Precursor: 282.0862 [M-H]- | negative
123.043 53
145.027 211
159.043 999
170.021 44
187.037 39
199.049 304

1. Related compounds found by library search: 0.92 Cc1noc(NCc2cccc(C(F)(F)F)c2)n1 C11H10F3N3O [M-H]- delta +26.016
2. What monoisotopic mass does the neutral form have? 283.0932
3. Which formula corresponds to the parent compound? C13H12F3N3O
4. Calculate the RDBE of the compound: 8
5. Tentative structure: FC(F)(F)c1cccc(CNc2nc(C3CC3)no2)c1
6. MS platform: Bruker timsTOF Pro 2
7. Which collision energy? 40 eV
8. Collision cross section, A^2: 164.6
